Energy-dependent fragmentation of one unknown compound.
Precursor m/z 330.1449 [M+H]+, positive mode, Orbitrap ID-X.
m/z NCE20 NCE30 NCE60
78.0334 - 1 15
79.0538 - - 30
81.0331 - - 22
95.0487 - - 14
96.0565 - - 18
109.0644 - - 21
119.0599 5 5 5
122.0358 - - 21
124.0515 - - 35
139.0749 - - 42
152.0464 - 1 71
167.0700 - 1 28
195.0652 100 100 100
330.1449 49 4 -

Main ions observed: 195.0652 C10H11O4+, 167.0700 C9H11O3+, 139.0749 C8H11O2+, 109.0644 C7H9O+, 78.0334 C5H4N+. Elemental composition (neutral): C17H19N3O4. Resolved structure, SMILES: COc1cc(C(=O)NN=C(C)c2cccnc2)cc(OC)c1OC.
